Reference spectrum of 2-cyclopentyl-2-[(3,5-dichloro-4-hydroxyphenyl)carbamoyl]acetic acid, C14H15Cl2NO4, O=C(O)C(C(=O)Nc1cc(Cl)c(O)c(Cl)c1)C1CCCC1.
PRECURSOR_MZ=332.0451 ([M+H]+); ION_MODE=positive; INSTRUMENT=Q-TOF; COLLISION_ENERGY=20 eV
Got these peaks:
332.0458 6
314.0350 38
286.0402 100
251.0721 4
245.9725 12
203.9621 39
177.9830 49
175.9667 10
155.0706 15
111.0812 11
109.0656 6
87.0087 8
83.0864 22
81.0704 11
CCS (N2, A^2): 246.2
